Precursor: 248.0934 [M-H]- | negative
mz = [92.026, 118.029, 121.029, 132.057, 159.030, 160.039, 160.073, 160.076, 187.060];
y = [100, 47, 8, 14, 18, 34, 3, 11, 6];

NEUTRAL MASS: 249.1001
CANDIDATE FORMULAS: C13H15NO4 (+2.3 ppm), C14H11N5 (-3.1 ppm), C8H16ClN5O2 (+5.7 ppm), C11H12FN5O (-7.7 ppm); 10 CHNOPSFCl formulas within 10 ppm
FORMULA: C13H15NO4
FRAGMENTS: 160.039 C9H6NO2-; 159.030 C9H5NO2-; 132.057 C9H8O-; 118.029 C7H4NO-; 92.026 C6H4O-
GROUPS: carboxylic acid; amide; methoxy; benzene ring; pyrrolidine
SMILES: COc1ccc(C(=O)N2CCCC2C(=O)O)cc1
NAME: 1-(4-methoxybenzoyl)pyrrolidine-2-carboxylic acid
INSTRUMENT: Bruker timsTOF Pro 2
COLLISION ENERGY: 60 eV
CCS: 162.1
